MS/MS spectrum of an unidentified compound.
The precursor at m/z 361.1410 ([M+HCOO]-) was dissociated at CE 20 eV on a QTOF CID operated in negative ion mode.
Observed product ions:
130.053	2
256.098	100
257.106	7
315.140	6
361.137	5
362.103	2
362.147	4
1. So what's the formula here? C17H20N2O4
2. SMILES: OC1(CC(N)=O)CCCN(C(=O)c2oc3ccccc3c2C)C1
